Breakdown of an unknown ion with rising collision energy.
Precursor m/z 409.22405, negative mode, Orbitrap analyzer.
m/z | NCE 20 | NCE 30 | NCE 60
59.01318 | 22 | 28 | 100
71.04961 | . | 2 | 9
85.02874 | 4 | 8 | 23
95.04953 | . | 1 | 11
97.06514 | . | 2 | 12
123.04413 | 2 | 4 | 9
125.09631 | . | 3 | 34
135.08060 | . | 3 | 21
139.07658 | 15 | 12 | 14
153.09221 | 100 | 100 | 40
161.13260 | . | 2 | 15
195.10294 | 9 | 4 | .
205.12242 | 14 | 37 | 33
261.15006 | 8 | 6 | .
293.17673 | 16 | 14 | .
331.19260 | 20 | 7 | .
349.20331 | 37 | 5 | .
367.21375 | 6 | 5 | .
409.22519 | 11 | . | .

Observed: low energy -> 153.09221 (C9H13O2-) base peak; high energy -> 59.01318 (C2H3O2-) base peak.
1. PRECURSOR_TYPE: [M-H]-
2. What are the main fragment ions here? 349.20331 C20H29O5-, 331.19260 C20H27O4-, 293.17673 C17H25O4-, 205.12242 C13H17O2-, 161.13260 C12H17-, 153.09221 C9H13O2-, 139.07658 C8H11O2-, 135.08060 C9H11O-
3. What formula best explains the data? C22H34O7
4. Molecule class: Lipids and lipid-like molecules / Prenol lipids
5. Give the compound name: Isoforskolin
6. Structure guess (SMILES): C=CC1(C)CC(=O)C2(O)C(C)(O1)C(O)C(OC(C)=O)C1C(C)(C)CCC(O)C12C
7. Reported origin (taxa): Excoecaria cochinchinensis
